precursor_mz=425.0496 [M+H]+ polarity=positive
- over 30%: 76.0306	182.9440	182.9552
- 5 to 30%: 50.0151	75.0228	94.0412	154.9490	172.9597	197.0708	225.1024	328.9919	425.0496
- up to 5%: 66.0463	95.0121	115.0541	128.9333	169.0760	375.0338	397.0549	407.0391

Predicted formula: C21H17BrN2O3. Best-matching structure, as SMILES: O=C(Nc1ccc2c(c1)N(C(=O)c1ccco1)CCC2)c1ccccc1Br. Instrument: Orbitrap ID-X, MSn scans merged into one pseudo-MS2. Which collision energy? merged NCE 20/30/40/60.
